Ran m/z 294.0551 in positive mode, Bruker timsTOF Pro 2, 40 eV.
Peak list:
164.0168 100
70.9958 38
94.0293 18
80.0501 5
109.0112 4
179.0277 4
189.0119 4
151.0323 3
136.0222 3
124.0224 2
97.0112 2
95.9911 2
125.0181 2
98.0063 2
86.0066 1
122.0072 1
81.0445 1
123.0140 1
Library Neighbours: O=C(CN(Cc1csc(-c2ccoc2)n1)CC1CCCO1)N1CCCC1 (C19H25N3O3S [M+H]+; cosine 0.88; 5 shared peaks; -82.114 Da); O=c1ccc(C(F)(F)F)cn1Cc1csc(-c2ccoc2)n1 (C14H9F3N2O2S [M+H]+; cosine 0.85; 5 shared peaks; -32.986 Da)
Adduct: [M+H]+
Candidate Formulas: C12H11N3O4S (+2.7 ppm), C15H7F4NO (+4.9 ppm), C14H12ClNO4 (+8.0 ppm), C6H11ClF3N5O3 (-8.3 ppm); 54 CHNOPSFCl formulas within 10 ppm
Formula: C12H11N3O4S
Fragments: 164.0168 C8H6NOS+
Smiles: COCc1nn(Cc2csc(-c3ccoc3)n2)c(=O)o1
